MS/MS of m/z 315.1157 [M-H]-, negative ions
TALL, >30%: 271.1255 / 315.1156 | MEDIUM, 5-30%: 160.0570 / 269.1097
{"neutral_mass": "316.1223", "candidate_formulas": "C18H21O3P (+0.5 ppm), C14H18F2N2O4 (-1.5 ppm), C17H17FN2O3 (+2.1 ppm); 52 CHNOPSFCl formulas within 10 ppm", "formula": "C17H17FN2O3", "smiles": "Cc1nc2cc(F)ccc2cc1C(=O)N1CCCCC1C(=O)O", "instrument": "Bruker timsTOF Pro 2", "collision_energy": "stepped 20/40/60 eV", "ccs": "174.7"}
